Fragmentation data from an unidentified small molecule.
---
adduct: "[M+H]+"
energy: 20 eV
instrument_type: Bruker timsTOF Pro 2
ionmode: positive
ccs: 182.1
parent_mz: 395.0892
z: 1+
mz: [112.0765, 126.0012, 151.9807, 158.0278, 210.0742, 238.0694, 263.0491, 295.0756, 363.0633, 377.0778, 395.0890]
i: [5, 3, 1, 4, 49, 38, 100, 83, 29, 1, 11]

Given [M+H]+, one obtains M = 395.0892 - 1.0073 = 394.0819 Da.
Elemental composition C15H17F3N2O5S (+2.3 ppm, RDBE 7), picked from 208 formulas within 10 ppm.
Formulas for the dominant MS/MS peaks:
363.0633 C14H14F3N2O4S+, loss of methanol (CH4O)
112.0765 C6H10NO+, loss of C9H8F3NO4S
Fragment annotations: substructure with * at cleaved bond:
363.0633 *C(=O)c1sccc1NC(=O)C1CCN(C(=O)OCC(F)(F)F)CC1
Hit: 2,2,2-trifluoroethyl 4-{[2-(methoxycarbonyl)thiophen-3-yl]carbamoyl}piperidine-1-carboxylate, C15H17F3N2O5S, COC(=O)c1sccc1NC(=O)C1CCN(C(=O)OCC(F)(F)F)CC1
